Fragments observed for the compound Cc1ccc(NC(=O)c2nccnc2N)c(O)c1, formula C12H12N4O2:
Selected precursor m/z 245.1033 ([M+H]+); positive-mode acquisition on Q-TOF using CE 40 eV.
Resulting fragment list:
strong (>30%): 94.041 [C4H4N3+]
medium (5-30%): 67.030 200.083 [C11H10N3O+] 227.093 [C12H11N4O+]
weak (<5%): 134.061 [C8H8NO+] 171.057 146.061 107.050 [C7H7O+] 79.055 [C6H7+] 96.058 [C4H6N3+] 173.072
CCS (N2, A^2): 160.1
